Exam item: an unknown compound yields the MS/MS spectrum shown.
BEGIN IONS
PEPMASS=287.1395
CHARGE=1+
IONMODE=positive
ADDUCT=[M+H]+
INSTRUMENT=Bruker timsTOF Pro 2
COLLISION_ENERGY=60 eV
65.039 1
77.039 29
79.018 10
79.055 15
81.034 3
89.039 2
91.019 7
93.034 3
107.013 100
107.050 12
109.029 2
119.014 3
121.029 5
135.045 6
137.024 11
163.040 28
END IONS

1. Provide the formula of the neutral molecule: C16H18N2O3
2. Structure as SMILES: N#CCCN(CC1CC1)C(=O)c1cccc2c1OCCO2
